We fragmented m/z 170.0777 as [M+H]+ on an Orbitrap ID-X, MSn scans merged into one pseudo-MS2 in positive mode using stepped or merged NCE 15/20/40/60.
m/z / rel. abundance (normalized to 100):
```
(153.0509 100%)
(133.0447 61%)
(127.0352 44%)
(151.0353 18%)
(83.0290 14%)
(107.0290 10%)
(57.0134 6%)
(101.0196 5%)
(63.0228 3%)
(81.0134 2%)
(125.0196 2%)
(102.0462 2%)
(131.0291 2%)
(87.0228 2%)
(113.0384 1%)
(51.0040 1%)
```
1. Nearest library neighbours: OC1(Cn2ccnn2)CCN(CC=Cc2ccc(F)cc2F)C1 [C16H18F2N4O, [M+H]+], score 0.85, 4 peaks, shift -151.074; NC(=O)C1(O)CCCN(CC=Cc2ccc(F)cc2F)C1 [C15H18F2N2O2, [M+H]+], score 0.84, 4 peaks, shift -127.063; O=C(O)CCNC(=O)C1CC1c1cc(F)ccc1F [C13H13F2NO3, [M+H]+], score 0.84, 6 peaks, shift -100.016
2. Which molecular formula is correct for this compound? C9H9F2N
3. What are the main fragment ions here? 153.0509 C9H7F2+, 133.0447 C9H6F+, 127.0352 C7H5F2+, 107.0290 C7H4F+
4. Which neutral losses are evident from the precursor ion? H3N (ammonia) to 153.0509
5. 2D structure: NC1CC1c1ccc(F)c(F)c1
